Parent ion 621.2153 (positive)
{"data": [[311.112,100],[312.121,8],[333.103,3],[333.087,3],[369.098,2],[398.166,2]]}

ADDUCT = [2M+H]+
FORMULA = C14H13F3N4O
FRAGMENTS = 311.112 C14H14F3N4O+
INSTRUMENT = Bruker timsTOF Pro 2
COLLISION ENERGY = 20 eV
CCS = 245.6
